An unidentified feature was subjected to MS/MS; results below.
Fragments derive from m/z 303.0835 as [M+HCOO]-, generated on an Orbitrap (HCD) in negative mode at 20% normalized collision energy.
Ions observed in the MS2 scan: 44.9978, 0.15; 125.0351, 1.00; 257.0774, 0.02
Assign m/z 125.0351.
C5H5N2O2-
State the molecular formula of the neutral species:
C10H14N2O6
What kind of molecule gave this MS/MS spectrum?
Nucleosides, nucleotides, and analogues / Pyrimidine nucleosides
Name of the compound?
3-Methyluridine
SMILES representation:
Cn1c(=O)ccn(C2OC(CO)C(O)C2O)c1=O
